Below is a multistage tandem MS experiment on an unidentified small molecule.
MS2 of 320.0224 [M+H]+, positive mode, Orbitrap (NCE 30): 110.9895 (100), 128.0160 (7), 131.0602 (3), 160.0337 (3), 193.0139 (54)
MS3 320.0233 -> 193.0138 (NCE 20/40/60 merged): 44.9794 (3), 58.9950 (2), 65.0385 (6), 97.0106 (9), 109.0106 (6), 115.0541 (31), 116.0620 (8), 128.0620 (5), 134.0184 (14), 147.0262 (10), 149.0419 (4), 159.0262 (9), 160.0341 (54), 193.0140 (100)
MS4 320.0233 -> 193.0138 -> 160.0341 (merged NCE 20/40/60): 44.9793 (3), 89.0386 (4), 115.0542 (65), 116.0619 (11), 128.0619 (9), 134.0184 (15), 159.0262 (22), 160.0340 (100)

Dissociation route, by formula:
C15H14NOS3+ -(C5H5NOS)-> C10H9S2+ -(HS)-> C10H8S+
- What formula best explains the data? C15H13NOS3
- Proposed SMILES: O=C(NCCc1ccc(-c2cccs2)s1)c1cccs1
